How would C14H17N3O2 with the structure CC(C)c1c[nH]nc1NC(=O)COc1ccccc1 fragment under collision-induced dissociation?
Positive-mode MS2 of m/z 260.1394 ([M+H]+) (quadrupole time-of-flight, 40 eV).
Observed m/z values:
{"peakList": [[69.0448, 294, "C3H5N2+"], [77.0383, 970, "C6H5+"], [79.0540, 328, "C6H7+"], [82.0648, 177], [83.0477, 236], [84.0556, 175, "C3H6N3+"], [96.0559, 1000, "C4H6N3+"], [107.0495, 638, "C7H7O+"], [107.0607, 272, "C6H7N2+"], [110.0714, 727, "C5H8N3+"], [122.0711, 204, "C6H8N3+"], [123.0793, 347], [124.0508, 620, "C5H6N3O+"], [124.0871, 456, "C6H10N3+"], [138.1033, 469, "C7H12N3+"], [166.0981, 236, "C8H12N3O+"]]}
